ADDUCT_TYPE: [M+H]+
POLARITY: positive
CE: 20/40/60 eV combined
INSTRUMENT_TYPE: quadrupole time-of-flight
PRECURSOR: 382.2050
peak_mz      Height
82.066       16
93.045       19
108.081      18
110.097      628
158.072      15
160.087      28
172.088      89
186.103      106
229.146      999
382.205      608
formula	C21H24FN5O
smiles	Cc1ccc(NC(=O)C(C)N2CCC(c3nnc4ccccn34)CC2)c(F)c1
